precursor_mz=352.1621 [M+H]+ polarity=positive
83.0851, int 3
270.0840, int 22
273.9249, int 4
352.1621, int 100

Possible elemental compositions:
C15H21N5O5 (+1.6 ppm), C17H31Cl2NS (-1.7 ppm), C18H20F3N3O (-2.9 ppm), C18H26ClN3S (+3.5 ppm); 26 CHNOPSFCl formulas within 5 ppm
What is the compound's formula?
C18H20F3N3O
Connectivity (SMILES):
COc1cc(-c2ccc(C(F)(F)F)cc2)nc(NC2CCCCC2)n1
MS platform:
Orbitrap ID-X
Which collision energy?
NCE 20%
